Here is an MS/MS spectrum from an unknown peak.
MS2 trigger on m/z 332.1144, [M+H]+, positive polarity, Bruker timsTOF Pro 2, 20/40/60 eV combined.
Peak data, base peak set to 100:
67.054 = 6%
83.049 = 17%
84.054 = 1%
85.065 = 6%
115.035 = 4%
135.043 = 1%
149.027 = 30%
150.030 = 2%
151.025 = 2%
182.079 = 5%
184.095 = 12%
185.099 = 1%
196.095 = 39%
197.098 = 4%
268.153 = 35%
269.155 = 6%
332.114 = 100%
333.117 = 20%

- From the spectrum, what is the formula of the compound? C12H20F3NO4S
- Structure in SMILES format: O=S(=O)(CC1CCOC1)N1CCC(C(O)C(F)(F)F)CC1
